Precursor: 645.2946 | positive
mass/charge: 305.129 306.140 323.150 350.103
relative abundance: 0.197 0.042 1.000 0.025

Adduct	[2M+H]+
Neutral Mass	322.1430
Formula	C18H18N4O2
Instrument	Bruker timsTOF Pro 2
Collision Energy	20 eV
Ccs	242.9
